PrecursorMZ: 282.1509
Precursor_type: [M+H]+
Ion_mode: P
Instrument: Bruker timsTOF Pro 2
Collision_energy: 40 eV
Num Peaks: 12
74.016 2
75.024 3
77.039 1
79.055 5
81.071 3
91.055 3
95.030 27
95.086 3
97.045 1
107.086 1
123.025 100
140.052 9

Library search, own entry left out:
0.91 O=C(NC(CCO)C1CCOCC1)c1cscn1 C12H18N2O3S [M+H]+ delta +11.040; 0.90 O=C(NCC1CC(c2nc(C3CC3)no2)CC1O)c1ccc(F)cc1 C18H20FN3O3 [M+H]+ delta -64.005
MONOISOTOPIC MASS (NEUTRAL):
281.1427
What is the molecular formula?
C15H20FNO3
Which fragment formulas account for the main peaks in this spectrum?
140.052 C7H7FNO+, 123.025 C7H4FO+, 95.030 C6H4F+
The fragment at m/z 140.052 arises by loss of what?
C8H14O2
Putative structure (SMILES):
O=C(NC(CCO)C1CCOCC1)c1ccc(F)cc1
Best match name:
4-fluoro-N-[3-hydroxy-1-(oxan-4-yl)propyl]benzamide
